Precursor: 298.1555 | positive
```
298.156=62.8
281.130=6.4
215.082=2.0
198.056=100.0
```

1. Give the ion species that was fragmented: [M+H]+
2. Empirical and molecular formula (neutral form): C17H19N3O2
3. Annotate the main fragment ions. 281.130 C17H17N2O2+; 198.056 C12H8NO2+
4. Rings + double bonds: 10
5. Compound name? 1-[2-(pyridin-3-yloxy)benzoyl]piperidin-4-amine
6. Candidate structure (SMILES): NC1CCN(C(=O)c2ccccc2Oc2cccnc2)CC1
7. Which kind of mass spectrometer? Bruker timsTOF Pro 2
8. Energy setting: 20 eV
9. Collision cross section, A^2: 171.1
